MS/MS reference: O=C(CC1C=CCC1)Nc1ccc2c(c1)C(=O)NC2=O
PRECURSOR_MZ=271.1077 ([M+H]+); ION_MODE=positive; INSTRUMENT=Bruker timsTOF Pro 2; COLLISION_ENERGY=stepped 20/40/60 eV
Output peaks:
[75.023 7; 81.071 2; 83.086 14; 90.034 3; 103.018 24; 106.029 2; 118.029 8; 120.045 4; 133.040 6; 144.045 2; 146.024 4; 161.035 33; 171.019 2; 174.030 2; 187.051 5; 189.031 36; 205.061 18; 229.098 38; 271.108 100]
CCS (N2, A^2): 166.7
